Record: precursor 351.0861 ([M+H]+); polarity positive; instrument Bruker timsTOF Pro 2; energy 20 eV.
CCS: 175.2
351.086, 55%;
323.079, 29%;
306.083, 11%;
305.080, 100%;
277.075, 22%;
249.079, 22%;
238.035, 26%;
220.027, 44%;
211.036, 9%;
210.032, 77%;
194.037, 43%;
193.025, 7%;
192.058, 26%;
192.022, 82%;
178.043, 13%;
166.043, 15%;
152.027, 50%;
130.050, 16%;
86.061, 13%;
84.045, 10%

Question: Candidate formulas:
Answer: C15H15ClN4O4 (+1.8 ppm), C15H16Cl2N6 (-7.2 ppm), C20H15ClN2O2 (-9.7 ppm); 122 CHNOPSFCl formulas within 10 ppm
Question: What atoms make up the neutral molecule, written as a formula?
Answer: C15H15ClN4O4
Question: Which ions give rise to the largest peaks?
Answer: 305.080 C14H14ClN4O2+; 220.027 C10H7ClN3O+; 130.050 C5H8NO3+
Question: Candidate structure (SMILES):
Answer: Cc1c(C(=O)N2CCOCC2C(=O)O)nnn1-c1ccccc1Cl
